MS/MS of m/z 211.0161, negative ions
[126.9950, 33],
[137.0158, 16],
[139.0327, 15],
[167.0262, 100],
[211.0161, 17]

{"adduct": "[M-H]-", "formula": "C10H9ClO3", "neutral_losses": "CO2 (carbon dioxide) to 167.0262", "smiles": "O=C(O)CC1OCc2cc(Cl)ccc21", "instrument": "Orbitrap ID-X", "collision_energy": "NCE 20"}
